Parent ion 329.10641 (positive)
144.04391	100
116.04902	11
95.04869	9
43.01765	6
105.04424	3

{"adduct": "[M+H]+", "formula": "C16H16N4O2S", "precursor_ion": "C16H17N4O2S+", "smiles": "Cc1onc(-c2ccccc2)c1C(=O)Nc1nnc(C(C)C)s1", "instrument": "Orbitrap ID-X", "collision_energy": "NCE 60"}
